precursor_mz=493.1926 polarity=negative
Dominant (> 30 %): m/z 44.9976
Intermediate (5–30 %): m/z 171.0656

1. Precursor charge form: [M+HCOO]-
2. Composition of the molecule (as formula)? C22H29FN4O3S
3. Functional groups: amide, aniline nitrogen, sulfonamide, benzene ring, piperidine, piperazine, aryl fluoride
4. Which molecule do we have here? 1-(2-FLUOROPHENYL)-4-{1-METHYL-4-[(4-METHYLPIPERIDIN-1-YL)SULFONYL]-1H-PYRROLE-2-CARBONYL}PIPERAZINE
5. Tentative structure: CC1CCN(S(=O)(=O)c2cc(C(=O)N3CCN(c4ccccc4F)CC3)n(C)c2)CC1
6. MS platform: Orbitrap ID-X
7. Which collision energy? NCE 20%
